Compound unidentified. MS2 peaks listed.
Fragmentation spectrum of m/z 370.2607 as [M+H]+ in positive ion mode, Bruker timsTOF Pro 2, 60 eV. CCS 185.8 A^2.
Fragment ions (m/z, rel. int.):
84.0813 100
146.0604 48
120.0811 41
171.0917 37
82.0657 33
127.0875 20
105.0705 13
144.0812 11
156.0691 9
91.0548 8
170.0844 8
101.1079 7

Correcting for [M+H]+, the parent compound comes out at 370.2607 - 1.0073 = 369.2534 Da.
Formula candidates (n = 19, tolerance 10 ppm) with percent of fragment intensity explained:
C21H31N5O +1.5 ppm, 100%
C18H32FN5O2 -1.6 ppm, 71%
C19H36N3O2P -3.0 ppm, 71%
Best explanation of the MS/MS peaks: C21H31N5O (+1.5 ppm, RDBE 9).
Taking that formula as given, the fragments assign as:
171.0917 C11H11N2+, loss of C10H21N3O
146.0604 C9H8NO+, loss of C12H24N4
120.0811 C8H10N+, loss of C13H22N4O
84.0813 C5H10N+, loss of C16H22N4O; tetrahydropyridinium (piperidine type)
82.0657 C5H8N+, loss of C16H24N4O
Fragments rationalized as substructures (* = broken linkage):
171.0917 *Cc1cccc(Cn2cccn2)c1
146.0604 *Cc1cccc(CNC(*)=O)c1
120.0811 *Cc1cccc(CN*)c1
82.0657 *C1CCN(*)CC1
The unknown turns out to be 3-(1-tert-butylpiperidin-4-yl)-1-({3-[(1H-pyrazol-1-yl)methyl]phenyl}methyl)urea; its formula is C21H31N5O and its SMILES is c1(Cn2cccn2)cccc(CNC(=O)NC2CCN(C(C)(C)C)CC2)c1.
